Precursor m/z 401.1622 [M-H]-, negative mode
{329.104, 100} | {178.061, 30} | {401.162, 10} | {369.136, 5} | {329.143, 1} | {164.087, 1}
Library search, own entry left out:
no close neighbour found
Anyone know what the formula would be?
C20H23FN4O4
Q: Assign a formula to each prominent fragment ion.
369.136 C19H18FN4O3-; 178.061 C8H8N3O2-
What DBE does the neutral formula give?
11
Enter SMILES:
COCCCn1c(C(=O)Nc2ccc(C)c(F)c2)cc2c(=O)n(C)c(=O)n(C)c21
Instrument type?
Orbitrap ID-X
Collision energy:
NCE 30
